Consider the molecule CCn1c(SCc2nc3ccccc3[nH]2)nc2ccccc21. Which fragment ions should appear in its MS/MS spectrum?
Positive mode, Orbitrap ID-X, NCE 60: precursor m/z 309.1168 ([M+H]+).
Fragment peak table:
# Ion m/z  Abundance  label
80.049  55
104.049  101
108.044  160
131.060  999  C8H7N2+
151.032  64  C7H7N2S+
179.064  187  C9H11N2S+
